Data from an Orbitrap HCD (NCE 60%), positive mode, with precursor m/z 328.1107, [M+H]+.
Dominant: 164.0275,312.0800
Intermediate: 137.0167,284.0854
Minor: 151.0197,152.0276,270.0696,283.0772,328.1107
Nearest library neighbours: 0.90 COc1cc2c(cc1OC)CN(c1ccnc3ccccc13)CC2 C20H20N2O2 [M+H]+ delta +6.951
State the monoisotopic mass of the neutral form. 327.1041
Formulas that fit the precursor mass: C16H19ClFNO3 (-1.0 ppm), C17H17N3O2S (-2.2 ppm), C8H19FN7O2PS (-2.6 ppm), C9H16ClF2N7O2 (+3.7 ppm); 29 CHNOPSFCl formulas within 5 ppm
Chemical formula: C17H17N3O2S
Which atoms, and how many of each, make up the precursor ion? C17H18N3O2S+
What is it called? 6,7-dimethoxy-2-{[1,3]thiazolo[4,5-c]pyridin-2-yl}-1,2,3,4-tetrahydroisoquinoline
Predicted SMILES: COc1cc2c(cc1OC)CN(c1nc3cnccc3s1)CC2
